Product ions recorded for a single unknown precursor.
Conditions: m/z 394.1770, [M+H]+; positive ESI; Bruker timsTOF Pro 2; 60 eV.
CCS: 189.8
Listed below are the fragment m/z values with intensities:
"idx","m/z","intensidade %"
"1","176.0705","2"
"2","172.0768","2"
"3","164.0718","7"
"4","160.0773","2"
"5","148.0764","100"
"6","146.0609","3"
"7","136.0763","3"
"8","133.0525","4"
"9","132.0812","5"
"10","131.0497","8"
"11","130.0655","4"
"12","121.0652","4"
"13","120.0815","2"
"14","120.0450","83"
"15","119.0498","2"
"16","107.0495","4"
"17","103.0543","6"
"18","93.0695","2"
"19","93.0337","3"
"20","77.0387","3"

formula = C22H23N3O4
smiles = CC1Oc2ccccc2N(CCC(=O)N2CC(C(N)=O)Cc3ccccc32)C1=O
name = 1-[3-(2-methyl-3-oxo-3,4-dihydro-2H-1,4-benzoxazin-4-yl)propanoyl]-1,2,3,4-tetrahydroquinoline-3-carboxamide
